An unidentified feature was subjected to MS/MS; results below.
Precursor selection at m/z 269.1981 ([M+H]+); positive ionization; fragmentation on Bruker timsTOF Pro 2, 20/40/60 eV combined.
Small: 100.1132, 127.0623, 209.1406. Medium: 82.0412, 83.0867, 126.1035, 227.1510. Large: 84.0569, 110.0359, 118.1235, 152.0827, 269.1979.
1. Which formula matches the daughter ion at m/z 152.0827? C7H10N3O+
2. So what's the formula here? C13H24N4O2
3. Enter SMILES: c1cc(NC(=O)NC(CO)CC(C)C)n(C(C)C)n1
